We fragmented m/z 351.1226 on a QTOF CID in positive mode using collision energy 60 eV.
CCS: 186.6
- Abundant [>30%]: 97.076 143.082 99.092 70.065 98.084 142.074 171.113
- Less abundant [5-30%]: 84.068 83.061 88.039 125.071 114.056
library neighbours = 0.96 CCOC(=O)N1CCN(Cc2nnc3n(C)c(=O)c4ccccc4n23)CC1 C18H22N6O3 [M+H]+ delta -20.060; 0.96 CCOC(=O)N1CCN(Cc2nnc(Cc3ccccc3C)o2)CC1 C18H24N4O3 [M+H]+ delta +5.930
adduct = [M+H]+
candidate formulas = C8H21Cl2FN8O2 (+1.3 ppm), C16H19ClN4O3 (+2.2 ppm), C9H13F3N10O2 (-6.2 ppm), C14H18ClF3N4O (+9.1 ppm); 101 CHNOPSFCl formulas within 10 ppm
formula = C16H19ClN4O3
fragments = 171.113 C8H15N2O2+, 143.082 C6H11N2O2+, 142.074 C6H10N2O2+, 99.092 C5H11N2+, 98.084 C5H10N2+, 97.076 C5H9N2+, 84.068 C4H8N2+, 70.065 C4H8N+
smiles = c12cc(Cl)ccc1nc(CN1CCN(C(=O)OCC)CC1)[nH]c2=O
